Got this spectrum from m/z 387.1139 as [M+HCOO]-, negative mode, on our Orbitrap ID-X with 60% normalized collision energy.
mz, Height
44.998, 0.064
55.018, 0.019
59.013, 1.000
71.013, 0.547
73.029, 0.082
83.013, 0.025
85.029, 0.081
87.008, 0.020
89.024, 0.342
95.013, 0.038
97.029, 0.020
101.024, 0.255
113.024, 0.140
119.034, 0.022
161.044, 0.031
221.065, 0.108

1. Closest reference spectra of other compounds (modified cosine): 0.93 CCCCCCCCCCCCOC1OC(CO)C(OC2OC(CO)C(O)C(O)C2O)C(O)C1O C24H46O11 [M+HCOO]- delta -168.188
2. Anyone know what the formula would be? C12H22O11
3. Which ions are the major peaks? 113.024 C5H5O3-; 101.024 C4H5O3-; 89.024 C3H5O3-; 71.013 C3H3O2-; 59.013 C2H3O2-
4. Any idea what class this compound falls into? Organooxygen compounds
5. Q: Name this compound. melibiose
6. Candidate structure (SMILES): OCC1OC(OCC2OC(O)C(O)C(O)C2O)C(O)C(O)C1O
